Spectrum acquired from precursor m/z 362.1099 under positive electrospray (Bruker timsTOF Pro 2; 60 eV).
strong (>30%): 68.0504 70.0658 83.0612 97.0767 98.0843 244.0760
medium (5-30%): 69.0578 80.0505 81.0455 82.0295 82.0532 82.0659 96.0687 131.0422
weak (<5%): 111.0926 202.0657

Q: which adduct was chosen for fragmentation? [M+H]+
Q: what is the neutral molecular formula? C13H17F2N5O3S
Ion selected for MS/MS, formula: C13H18F2N5O3S+
Determine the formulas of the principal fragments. 244.0760 C9H14N3O3S+, 131.0422 C5H5F2N2+, 98.0843 C5H10N2+, 97.0767 C5H9N2+, 83.0612 C4H7N2+, 70.0658 C4H8N+, 69.0578 C4H7N+, 68.0504 C4H6N+
Q: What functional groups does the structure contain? tertiary amine; sulfonamide; piperazine; imidazole
Elucidated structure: O=S(=O)(Cc1ccon1)N1CCN(Cc2nccn2C(F)F)CC1
